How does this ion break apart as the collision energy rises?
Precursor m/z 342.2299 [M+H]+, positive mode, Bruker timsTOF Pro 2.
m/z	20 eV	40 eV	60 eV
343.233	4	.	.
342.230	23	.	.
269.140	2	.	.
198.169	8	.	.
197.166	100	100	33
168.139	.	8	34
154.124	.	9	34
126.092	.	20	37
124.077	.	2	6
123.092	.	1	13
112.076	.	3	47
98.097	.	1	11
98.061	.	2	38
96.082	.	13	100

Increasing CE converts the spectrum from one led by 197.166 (C11H21N2O+) to one led by 96.082 (C6H10N+).
FRAGMENTS: 197.166 C11H21N2O+, 168.139 C10H18NO+, 154.124 C9H16NO+, 126.092 C7H12NO+, 123.092 C7H11N2+, 112.076 C6H10NO+, 98.097 C6H12N+, 98.061 C5H8NO+
FORMULA: C19H27N5O
SMILES: CC(C)CNC(=O)C1CCN(Cc2nncn2-c2ccccc2)CC1
